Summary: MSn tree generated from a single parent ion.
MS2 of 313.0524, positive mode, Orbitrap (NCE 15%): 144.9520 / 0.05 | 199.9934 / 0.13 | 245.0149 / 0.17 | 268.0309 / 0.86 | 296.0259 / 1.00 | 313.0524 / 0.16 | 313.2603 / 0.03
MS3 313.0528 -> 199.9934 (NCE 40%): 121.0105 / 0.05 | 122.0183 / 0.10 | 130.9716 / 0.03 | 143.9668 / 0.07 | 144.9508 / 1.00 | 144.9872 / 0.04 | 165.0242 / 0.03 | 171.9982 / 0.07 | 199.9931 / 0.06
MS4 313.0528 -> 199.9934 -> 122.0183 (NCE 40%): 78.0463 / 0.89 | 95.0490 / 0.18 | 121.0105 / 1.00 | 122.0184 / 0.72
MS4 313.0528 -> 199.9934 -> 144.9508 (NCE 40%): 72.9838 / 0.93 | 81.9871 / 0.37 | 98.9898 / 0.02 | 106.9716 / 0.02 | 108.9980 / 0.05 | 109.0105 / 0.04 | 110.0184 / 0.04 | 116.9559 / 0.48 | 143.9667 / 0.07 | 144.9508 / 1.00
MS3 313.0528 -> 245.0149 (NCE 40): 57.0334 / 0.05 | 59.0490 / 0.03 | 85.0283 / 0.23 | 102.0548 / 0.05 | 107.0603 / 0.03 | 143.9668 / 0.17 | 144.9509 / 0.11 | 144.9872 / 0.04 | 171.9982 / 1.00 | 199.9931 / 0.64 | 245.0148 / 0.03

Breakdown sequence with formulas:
C12H14ClN4O2S+ -(C4H7N3O)-> C8H7ClNOS+ -(C3H5N)-> C5H2ClOS+
C12H14ClN4O2S+ -(C3H4N2)-> C9H10ClN2O2S+
Adduct	[M+H]+
Formula	C12H13ClN4O2S
Smiles	CC(Cn1cccn1)(NC(=O)c1cscc1Cl)C(N)=O
